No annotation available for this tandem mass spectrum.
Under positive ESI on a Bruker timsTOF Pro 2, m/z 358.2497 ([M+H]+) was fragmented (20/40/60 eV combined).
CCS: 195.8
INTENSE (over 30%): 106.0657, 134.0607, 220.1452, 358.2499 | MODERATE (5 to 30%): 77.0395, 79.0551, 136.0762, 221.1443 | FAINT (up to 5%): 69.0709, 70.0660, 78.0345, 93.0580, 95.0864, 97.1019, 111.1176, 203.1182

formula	C21H31N3O2
smiles	CCc1cncc(C(=O)N2CCC(NC(=O)CC3CCCC(C)C3)C2)c1
